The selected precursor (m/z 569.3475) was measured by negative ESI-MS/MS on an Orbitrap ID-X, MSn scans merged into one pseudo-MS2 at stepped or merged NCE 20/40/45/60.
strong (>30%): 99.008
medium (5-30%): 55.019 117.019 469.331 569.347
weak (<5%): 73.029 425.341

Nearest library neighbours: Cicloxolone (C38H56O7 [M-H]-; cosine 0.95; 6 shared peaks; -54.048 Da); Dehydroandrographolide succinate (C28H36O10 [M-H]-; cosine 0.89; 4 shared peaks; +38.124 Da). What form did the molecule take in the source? [M-H]-. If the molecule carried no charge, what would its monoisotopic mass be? 570.3557. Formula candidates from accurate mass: C32H56Cl2N2S (+1.1 ppm), C24H52Cl2N8O3 (+1.5 ppm), C34H50O7 (-1.5 ppm), C27H56ClN2O6P (-2.9 ppm), C30H54N2O4S2 (+4.0 ppm); 93 CHNOPSFCl formulas within 5 ppm. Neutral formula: C34H50O7. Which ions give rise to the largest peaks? 469.331 C30H45O4-; 99.008 C4H3O3-; 55.019 C3H3O-. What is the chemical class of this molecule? Triterpenoids. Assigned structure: CC1(C(=O)O)CCC2(C)CCC3(C)C(=CC(=O)C4C5(C)CCC(OC(=O)CCC(=O)O)C(C)(C)C5CCC43C)C2C1. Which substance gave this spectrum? carbenoxolone.
